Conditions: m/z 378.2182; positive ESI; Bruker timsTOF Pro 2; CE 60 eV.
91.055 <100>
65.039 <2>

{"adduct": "[M+H]+", "candidate_formulas": "C20H28FN3O3 (-1.4 ppm), C23H27N3O2 (+1.6 ppm), C18H33FNO4P (-5.8 ppm), C17H32ClN3O4 (+7.4 ppm); 44 CHNOPSFCl formulas within 10 ppm", "formula": "C23H27N3O2", "smiles": "OC1(CNCc2cn(Cc3ccccc3)nc2-c2ccccc2)CCOCC1"}
